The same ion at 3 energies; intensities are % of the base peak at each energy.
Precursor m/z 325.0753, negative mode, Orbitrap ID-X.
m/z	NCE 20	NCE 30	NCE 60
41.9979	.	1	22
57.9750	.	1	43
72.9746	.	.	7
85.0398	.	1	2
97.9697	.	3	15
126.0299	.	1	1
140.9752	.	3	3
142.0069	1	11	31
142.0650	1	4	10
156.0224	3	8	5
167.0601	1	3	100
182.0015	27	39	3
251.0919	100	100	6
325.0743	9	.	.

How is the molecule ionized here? [M-H]-. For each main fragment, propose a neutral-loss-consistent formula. 182.0015 C6H4N3O2S-; 142.0069 C4H4N3OS-; 57.9750 CNS-; 41.9979 CNO-. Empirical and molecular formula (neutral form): C16H14N4O2S. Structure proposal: Cc1n[nH]c(SCC(=O)Nc2ccc3ccccc3c2)nc1=O.
